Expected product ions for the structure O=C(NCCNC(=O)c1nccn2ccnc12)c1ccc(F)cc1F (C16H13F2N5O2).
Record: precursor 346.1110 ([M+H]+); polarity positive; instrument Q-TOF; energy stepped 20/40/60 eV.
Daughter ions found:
(113.021 17) (C6H3F2+); (118.041 24); (120.057 7); (141.016 100) (C7H3F2O+); (145.052 11); (146.036 13); (163.062 32); (184.058 50) (C9H8F2NO+); (188.094 12); (189.078 9); (328.101 10) (C16H12F2N5O+); (346.112 64) (C16H14F2N5O2+)
Ion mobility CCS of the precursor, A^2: 178.0
